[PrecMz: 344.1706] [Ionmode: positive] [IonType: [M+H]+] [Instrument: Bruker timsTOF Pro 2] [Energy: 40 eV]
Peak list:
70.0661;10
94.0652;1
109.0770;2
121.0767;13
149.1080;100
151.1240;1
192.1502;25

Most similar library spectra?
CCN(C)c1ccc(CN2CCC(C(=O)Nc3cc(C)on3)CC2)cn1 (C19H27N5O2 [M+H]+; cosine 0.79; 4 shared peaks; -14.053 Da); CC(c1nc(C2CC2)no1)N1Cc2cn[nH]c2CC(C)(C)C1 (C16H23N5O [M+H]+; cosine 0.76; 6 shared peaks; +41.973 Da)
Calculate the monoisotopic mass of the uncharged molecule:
343.1620
Proposed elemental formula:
C15H20F3N5O
Main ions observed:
70.0661 C4H8N+
Structure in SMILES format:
CCn1cc(C2CCN(Cc3nc(CC(F)(F)F)no3)CC2)cn1
Name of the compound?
4-(1-ethyl-1H-pyrazol-4-yl)-1-{[3-(2,2,2-trifluoroethyl)-1,2,4-oxadiazol-5-yl]methyl}piperidine
